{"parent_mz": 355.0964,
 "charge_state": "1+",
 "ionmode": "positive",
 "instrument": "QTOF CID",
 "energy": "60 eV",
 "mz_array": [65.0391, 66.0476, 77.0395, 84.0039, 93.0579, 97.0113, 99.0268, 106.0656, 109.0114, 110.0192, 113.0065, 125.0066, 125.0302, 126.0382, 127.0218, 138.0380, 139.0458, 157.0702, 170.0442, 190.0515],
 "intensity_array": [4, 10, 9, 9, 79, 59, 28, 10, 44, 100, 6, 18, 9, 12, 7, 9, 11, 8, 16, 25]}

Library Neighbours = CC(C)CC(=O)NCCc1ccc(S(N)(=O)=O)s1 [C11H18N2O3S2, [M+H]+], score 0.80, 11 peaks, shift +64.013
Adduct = [M+H]+
Neutral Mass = 354.0883
Formula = C13H20F2N2O3S2
Smiles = C(Cc1ccc(S(=O)(=O)NCC(F)F)s1)NC(=O)C(C)(C)C
Name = N-(2-{5-[(2,2-difluoroethyl)sulfamoyl]thiophen-2-yl}ethyl)-2,2-dimethylpropanamide
